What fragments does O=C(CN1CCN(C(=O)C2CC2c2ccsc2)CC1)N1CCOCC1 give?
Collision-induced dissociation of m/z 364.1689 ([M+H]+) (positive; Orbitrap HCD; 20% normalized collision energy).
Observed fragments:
mass: 99.092, 151.021, 194.063, 212.140, 214.155, 249.106, 364.169
Intensity: 0.06, 0.12, 0.03, 0.02, 0.84, 1.00, 0.86
assignment: C5H11N2+, C8H7OS+, C10H12NOS+, C10H18N3O2+, C10H20N3O2+, C13H17N2OS+, C18H26N3O3S+
